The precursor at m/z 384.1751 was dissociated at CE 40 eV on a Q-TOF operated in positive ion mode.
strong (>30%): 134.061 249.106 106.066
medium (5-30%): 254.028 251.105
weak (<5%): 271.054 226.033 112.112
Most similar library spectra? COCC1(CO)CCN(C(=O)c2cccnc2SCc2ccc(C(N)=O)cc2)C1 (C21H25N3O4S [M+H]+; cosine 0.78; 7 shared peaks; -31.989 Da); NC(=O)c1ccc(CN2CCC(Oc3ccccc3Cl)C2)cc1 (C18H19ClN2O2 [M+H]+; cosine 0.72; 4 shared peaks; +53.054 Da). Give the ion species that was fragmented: [M+H]+. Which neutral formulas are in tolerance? C21H25N3O2S (+2.8 ppm), C23H23F2NO2 (-4.9 ppm), C18H26F5NS (-7.3 ppm), C21H22FN3O3 (+8.6 ppm); 79 CHNOPSFCl formulas within 10 ppm. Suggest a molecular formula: C21H25N3O2S. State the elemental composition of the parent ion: C21H26N3O2S+. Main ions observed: 249.106 C13H17N2OS+; 134.061 C8H8NO+; 106.066 C7H8N+. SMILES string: c1cc(C(N)=O)ccc1CSc1ncccc1C(=O)N1CCCCCCC1.
